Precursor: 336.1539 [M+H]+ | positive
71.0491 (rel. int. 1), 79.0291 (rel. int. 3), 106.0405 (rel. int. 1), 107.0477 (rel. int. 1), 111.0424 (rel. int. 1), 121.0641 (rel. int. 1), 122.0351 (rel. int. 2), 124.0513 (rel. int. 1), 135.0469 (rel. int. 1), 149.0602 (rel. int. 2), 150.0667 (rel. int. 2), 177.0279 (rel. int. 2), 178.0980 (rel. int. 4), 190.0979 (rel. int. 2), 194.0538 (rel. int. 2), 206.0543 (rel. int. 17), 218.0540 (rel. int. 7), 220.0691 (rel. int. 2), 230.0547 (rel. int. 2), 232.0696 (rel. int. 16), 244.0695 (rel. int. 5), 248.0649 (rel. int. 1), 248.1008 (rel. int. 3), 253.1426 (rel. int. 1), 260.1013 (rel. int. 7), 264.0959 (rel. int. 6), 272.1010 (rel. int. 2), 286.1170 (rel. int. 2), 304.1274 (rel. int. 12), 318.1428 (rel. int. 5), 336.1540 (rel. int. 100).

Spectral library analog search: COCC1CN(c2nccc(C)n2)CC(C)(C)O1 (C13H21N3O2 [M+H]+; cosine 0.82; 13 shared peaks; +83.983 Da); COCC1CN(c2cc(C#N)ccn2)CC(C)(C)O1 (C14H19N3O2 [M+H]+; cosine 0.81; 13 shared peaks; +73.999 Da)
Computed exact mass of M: 335.1457
Formula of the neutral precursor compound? C14H20F3N3O3
Fragment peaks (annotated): 304.1274 C13H17F3N3O2+, 232.0696 C9H9F3N3O+, 206.0543 C7H7F3N3O+
Report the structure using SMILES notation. COCC1CN(c2ccc(OCC(F)(F)F)nn2)CC(C)(C)O1
Record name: 6-(methoxymethyl)-2,2-dimethyl-4-[6-(2,2,2-trifluoroethoxy)pyridazin-3-yl]morpholine
Which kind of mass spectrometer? Bruker timsTOF Pro 2
Energy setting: stepped 20/40/60 eV
Collision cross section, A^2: 172.1
